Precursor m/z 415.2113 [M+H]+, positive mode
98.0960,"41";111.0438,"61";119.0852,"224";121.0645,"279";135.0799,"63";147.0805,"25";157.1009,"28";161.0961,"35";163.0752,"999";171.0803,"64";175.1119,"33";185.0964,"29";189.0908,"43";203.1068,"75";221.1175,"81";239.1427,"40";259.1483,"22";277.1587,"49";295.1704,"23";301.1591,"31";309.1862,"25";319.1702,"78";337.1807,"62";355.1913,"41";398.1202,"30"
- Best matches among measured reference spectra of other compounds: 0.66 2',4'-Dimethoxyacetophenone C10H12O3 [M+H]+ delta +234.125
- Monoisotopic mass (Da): 414.2042
- Deduce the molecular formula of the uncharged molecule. C24H30O6
- What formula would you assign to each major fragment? 319.1702 C22H23O2+, 221.1175 C13H17O3+, 163.0752 C10H11O2+, 121.0645 C8H9O+, 119.0852 C9H11+
- Superclass/class: Lipids and lipid-like molecules > Steroids and steroid derivatives > Steroid lactones
- Groups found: ester, lactone, ketone, methoxy, epoxide, steroid-type tetracycle
- Structural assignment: COC(=O)C1CC2=CC(=O)CCC2(C)C23OC2CC2(C)C(CCC24CCC(=O)O4)C13
- What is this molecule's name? Eplerenone
- Instrument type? Orbitrap ID-X
- CE: NCE 30
